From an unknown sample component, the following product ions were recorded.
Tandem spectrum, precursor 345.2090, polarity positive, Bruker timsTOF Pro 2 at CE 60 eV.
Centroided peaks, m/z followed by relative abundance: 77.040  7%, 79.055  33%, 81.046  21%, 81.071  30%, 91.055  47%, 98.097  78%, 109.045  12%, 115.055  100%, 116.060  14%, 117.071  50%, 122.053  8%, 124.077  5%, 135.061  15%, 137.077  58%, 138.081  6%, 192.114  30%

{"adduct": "[M+H]+", "formula": "C19H25FN4O", "smiles": "Cc1ccc(C(C)NC(=O)N2CCC(Cn3cccn3)CC2)cc1F"}
